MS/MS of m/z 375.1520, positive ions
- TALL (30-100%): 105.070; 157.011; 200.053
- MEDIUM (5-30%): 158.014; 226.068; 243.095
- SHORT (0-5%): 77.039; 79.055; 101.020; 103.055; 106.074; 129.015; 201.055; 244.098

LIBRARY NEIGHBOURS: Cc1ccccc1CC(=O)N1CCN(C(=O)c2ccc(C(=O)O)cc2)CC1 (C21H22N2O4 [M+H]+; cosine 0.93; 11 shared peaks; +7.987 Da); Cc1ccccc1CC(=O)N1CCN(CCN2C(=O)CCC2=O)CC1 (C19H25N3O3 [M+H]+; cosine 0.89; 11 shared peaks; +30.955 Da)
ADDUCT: [M+H]+
FORMULA: C20H20F2N2O3
FRAGMENTS: 243.095 C11H13F2N2O2+; 226.068 C11H10F2NO2+; 200.053 C9H8F2NO2+; 157.011 C7H3F2O2+
GROUPS: amide; phenol; benzene ring; piperazine; aryl fluoride
NAME: 1-[4-(2,6-difluoro-3-hydroxybenzoyl)piperazin-1-yl]-2-(4-methylphenyl)ethan-1-one
SMILES: C(C(=O)N1CCN(C(=O)c2c(F)ccc(O)c2F)CC1)c1ccc(C)cc1
INSTRUMENT: Bruker timsTOF Pro 2
COLLISION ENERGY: 40 eV
CCS: 191.7
